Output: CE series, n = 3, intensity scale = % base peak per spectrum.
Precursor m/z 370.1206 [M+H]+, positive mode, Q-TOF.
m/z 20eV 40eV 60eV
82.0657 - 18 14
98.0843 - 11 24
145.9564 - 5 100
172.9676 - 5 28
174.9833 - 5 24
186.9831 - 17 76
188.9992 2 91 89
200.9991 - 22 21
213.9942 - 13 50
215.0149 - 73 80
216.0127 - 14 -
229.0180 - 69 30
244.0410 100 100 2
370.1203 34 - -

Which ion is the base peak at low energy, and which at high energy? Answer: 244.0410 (C10H12Cl2N3+) and 145.9564 (C5H2Cl2N+), respectively.
{"formula": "C16H21Cl2N5O", "name": "1-[(5-tert-butyl-1,2,4-oxadiazol-3-yl)methyl]-4-(3,5-dichloropyridin-2-yl)piperazine", "smiles": "CC(C)(C)c1nc(CN2CCN(c3ncc(Cl)cc3Cl)CC2)no1"}
